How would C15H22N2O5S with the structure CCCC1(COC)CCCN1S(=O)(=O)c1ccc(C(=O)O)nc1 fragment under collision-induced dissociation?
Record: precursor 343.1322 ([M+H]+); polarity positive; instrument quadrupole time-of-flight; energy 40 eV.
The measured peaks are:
data = {83.073: (45.4, "C5H9N+"), 92.050: (19.7, "C6H6N+"), 96.081: (16.1, "C6H10N+"), 113.096: (32.4, "C7H13O+"), 122.024: (42.1, "C6H4NO2+"), 124.112: (18.9, "C8H14N+"), 156.139: (27.9, "C9H18NO+"), 252.093: 100.0}
CCS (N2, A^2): 178.1
